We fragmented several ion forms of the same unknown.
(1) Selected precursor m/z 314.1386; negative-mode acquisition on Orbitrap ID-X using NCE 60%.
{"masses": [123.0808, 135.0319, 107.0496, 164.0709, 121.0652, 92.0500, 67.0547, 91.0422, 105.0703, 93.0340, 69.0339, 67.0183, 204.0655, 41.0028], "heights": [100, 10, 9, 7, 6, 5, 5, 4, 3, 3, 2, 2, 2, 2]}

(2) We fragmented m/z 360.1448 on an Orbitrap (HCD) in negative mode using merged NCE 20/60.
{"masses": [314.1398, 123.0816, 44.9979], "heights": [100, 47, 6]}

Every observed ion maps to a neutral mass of 315.1459 from 314.1386 as [M-H]-, 315.1466 from 360.1448 as [M+HCOO]-.
formula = C18H21NO4
fragments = from the [M-H]- precursor, 164.0709 C9H10NO2-, 135.0319 C7H5NO2-, 123.0808 C8H11O-, 121.0652 C8H9O-, 107.0496 C7H7O-
smiles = CCOC(=O)c1ccc(NC(=O)CCc2ccc(CC)o2)cc1
